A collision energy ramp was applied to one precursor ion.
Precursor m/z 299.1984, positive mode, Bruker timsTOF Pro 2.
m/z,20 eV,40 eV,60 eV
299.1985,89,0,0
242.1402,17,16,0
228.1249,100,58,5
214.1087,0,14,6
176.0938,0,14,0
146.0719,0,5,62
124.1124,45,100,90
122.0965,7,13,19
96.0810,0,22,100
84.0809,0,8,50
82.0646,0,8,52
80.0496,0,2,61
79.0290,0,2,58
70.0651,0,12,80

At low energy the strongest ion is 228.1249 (C12H14N5+), but at high energy 96.0810 (C6H10N+) outgrows it.
Name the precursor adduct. [M+H]+
Which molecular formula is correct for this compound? C16H22N6
Deduced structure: Cc1ccn(-c2ccc(NC3CCN(C4CC4)CC3)nn2)n1
Structure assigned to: N-(1-cyclopropylpiperidin-4-yl)-6-(3-methyl-1H-pyrazol-1-yl)pyridazin-3-amine
